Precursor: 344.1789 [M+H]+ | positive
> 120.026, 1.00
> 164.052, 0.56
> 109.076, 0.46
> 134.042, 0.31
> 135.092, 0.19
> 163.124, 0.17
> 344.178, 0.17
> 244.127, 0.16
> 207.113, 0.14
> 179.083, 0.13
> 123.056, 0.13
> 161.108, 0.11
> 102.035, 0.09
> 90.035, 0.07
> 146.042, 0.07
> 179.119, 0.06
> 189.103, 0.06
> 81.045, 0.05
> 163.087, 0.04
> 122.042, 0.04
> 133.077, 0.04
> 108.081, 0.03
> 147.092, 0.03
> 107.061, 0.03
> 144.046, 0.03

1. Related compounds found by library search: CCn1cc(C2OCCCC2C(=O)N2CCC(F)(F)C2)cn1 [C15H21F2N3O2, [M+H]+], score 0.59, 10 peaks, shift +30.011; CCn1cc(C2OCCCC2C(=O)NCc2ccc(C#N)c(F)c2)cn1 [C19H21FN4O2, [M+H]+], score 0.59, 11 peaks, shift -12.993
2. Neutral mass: 343.1707
3. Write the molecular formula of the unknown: C16H23F2N3O3
4. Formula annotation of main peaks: 244.127 C11H16F2N3O+, 164.052 C6H8F2NO2+, 134.042 C5H6F2NO+, 120.026 C4H4F2NO+, 109.076 C6H9N2+
5. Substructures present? amide; pyrazole
6. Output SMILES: CCn1cc(C2OCCCC2C(=O)N2CCOCC(F)(F)C2)cn1
7. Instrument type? Bruker timsTOF Pro 2
8. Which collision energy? 40 eV
9. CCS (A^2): 172.0
